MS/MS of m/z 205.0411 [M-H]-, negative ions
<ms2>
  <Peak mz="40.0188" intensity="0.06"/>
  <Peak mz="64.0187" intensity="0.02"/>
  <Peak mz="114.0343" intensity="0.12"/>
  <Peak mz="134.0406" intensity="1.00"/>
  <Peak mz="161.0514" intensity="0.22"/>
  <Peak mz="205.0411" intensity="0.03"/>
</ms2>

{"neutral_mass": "206.0492", "formula": "C10H7FN2O2", "fragments": "161.0514 C9H6FN2-", "groups": "carboxylic acid, benzene ring, pyrazole, aryl fluoride", "smiles": "O=C(O)c1cc(F)ccc1-n1cccn1", "name": "5-FLUORO-2-(1H-PYRAZOL-1-YL)BENZOIC ACID", "instrument": "Orbitrap ID-X", "collision_energy": "NCE 15/20/60 merged"}
